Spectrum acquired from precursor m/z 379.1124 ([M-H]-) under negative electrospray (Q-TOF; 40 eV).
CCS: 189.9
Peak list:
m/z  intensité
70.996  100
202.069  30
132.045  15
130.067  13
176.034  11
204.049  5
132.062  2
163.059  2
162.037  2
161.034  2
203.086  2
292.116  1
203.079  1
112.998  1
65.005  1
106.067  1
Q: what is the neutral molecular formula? C21H20N2O3S. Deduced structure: Cc1ccc(-c2nc(CC(=O)NCc3cccc(C(=O)O)c3)cs2)c(C)c1.
